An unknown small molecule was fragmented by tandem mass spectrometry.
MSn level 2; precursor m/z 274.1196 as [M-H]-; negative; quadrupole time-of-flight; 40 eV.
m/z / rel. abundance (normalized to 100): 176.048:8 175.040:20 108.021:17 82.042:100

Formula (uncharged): C14H17N3O3. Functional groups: amide; methoxy; benzene ring; pyrazole. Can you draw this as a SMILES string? c1(OC)cc(CCC(=O)Nc2cc[nH]n2)cc(OC)c1.
